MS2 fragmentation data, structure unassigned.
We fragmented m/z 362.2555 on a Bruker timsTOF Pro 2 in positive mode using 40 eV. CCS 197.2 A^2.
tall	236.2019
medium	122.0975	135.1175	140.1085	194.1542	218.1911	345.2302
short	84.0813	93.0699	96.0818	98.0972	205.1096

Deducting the [M+H]+ adduct from the precursor gives 362.2555 - 1.0073 = 361.2482 Da.
At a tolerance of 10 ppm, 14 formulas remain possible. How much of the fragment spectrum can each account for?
C19H31N5O2 +1.2 ppm, 100%
C16H32FN5O3 -1.9 ppm, 94%
C17H36N3O3P -3.3 ppm, 94%
C14H32ClN9 +3.6 ppm, 93%
In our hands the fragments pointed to C19H31N5O2: +1.2 ppm, RDBE 7.
Product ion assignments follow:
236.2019 C15H26NO+, loss of C4H6N4O
194.1542 C12H20NO+, loss of C7H12N4O
140.1085 C8H14NO+, loss of C11H18N4O
135.1175 C10H15+, loss of C9H17N5O2
122.0975 C8H12N+, loss of C11H20N4O2
Putative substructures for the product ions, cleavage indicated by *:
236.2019 *C1CCN(CC2CCC3(CCCCC3)O2)CC1
Candidate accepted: NC(=O)c1ncn(C2CCN(CC3CCC4(CCCCC4)O3)CC2)c1N, C19H31N5O2.
